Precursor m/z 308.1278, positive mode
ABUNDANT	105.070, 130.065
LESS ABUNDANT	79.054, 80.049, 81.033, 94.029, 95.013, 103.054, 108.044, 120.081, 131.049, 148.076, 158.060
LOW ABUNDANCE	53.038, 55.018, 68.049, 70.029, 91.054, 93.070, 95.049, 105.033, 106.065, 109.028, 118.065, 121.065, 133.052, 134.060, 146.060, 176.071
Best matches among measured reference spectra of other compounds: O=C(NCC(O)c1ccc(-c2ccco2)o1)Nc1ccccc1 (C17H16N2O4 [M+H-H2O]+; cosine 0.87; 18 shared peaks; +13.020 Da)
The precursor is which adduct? [M+H-H2O]+
Formulas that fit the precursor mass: C19H19NO4 (-1.0 ppm), C11H23N3O6S (+1.0 ppm), C10H21FN5O4P (-1.3 ppm); 24 CHNOPSFCl formulas within 5 ppm
What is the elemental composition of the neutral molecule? C19H19NO4
Which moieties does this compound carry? amide, alcohol, benzene ring, furan
What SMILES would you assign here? Cc1cccc(CC(=O)NCC(O)c2ccc(-c3ccco3)o2)c1
Instrument: Orbitrap ID-X
Collision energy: 60% (normalized)
